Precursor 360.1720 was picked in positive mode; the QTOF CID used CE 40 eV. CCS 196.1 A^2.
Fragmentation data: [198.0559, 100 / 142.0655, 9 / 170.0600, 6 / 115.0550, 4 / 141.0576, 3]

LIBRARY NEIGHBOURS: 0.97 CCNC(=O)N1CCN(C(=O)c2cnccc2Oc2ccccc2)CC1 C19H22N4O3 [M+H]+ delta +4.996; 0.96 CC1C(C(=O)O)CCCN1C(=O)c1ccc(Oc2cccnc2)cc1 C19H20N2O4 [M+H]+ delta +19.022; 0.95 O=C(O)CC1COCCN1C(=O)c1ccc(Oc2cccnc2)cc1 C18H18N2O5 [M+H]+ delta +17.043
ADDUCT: [M+H]+
NEUTRAL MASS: 359.1634
FORMULA: C22H21N3O2
FRAGMENTS: 198.0559 C12H8NO2+; 170.0600 C11H8NO+; 142.0655 C10H8N+; 141.0576 C10H7N+; 115.0550 C9H7+
SMILES: NC1CN(C(=O)c2ccc(Oc3cccnc3)cc2)CC1c1ccccc1
